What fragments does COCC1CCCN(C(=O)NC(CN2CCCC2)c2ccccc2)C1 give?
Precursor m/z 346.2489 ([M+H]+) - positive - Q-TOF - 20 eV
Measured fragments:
* 130.123; 17% <C7H16NO+>
* 174.128; 10% <C12H16N+>
* 217.134; 100% <C13H17N2O+>
* 275.176; 28% <C16H23N2O2+>
* 346.249; 55% <C20H32N3O2+>
CCS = 185.6
